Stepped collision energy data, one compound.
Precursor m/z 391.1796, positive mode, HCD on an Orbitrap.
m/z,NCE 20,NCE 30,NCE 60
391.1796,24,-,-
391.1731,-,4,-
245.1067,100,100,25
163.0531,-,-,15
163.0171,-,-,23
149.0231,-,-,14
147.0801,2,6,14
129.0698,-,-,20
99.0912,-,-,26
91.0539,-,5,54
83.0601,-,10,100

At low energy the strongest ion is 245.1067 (C9H17N4O2S+), but at high energy 83.0601 (C4H7N2+) outgrows it.
1. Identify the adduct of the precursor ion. [M+H]+
2. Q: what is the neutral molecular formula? C19H26N4O3S
3. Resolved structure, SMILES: Cn1cnc(S(=O)(=O)N2CCCN(C(=O)CCCc3ccccc3)CC2)c1
